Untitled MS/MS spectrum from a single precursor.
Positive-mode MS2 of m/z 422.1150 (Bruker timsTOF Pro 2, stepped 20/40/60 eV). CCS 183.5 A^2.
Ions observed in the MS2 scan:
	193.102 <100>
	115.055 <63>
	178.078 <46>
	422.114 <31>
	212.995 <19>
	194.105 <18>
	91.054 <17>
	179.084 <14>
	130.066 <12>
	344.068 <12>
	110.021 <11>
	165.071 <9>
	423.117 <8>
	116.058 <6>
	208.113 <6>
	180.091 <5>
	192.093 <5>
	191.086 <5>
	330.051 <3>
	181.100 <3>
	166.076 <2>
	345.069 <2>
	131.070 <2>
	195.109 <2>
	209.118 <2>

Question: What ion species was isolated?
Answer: [M+H]+
Question: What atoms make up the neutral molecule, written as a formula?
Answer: C20H18F3N3O2S
Question: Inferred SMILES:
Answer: O=S(=O)(c1cnn(CC(F)(F)F)c1)N1Cc2ccccc2C(c2ccccc2)C1
Question: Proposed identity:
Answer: 4-phenyl-2-{[1-(2,2,2-trifluoroethyl)-1H-pyrazol-4-yl]sulfonyl}-1,2,3,4-tetrahydroisoquinoline
